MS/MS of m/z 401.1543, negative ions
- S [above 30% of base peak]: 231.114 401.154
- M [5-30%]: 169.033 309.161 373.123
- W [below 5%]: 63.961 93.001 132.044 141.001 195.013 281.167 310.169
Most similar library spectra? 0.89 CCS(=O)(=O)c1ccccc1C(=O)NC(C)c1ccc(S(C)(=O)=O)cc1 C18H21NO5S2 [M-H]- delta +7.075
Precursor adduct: [M-H]-
Neutral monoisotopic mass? 402.1613
Formula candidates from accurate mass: C21H26N2O4S (+0.6 ppm), C27H21F3 (+5.1 ppm), C17H30Cl2F2N2O2 (-9.1 ppm), C17H28FN4O2PS (-9.7 ppm); 132 CHNOPSFCl formulas within 10 ppm
From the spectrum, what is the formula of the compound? C21H26N2O4S
Determine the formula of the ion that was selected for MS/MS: C21H25N2O4S-
What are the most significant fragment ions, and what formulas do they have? 373.123 C19H21N2O4S-; 309.161 C19H21N2O2-; 231.114 C13H15N2O2-; 169.033 C8H9O2S-; 141.001 C6H5O2S-
Double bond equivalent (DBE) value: 10
Any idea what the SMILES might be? CCC(C)NC(=O)c1ccc(CNC(=O)c2ccccc2S(=O)(=O)CC)cc1
Which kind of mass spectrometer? Bruker timsTOF Pro 2
Collision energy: 20 eV
Collision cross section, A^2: 206.8
